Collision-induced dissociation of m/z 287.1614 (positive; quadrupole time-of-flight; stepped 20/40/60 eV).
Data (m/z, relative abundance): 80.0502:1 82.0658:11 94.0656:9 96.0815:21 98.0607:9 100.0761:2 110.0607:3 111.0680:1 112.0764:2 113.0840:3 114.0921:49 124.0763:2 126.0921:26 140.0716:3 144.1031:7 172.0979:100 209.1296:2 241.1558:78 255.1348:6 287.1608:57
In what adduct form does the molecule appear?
[M+H]+
What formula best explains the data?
C13H22N2O5
Assigned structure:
COCC1(C(=O)O)CCCN1CC(=O)N1CCOCC1
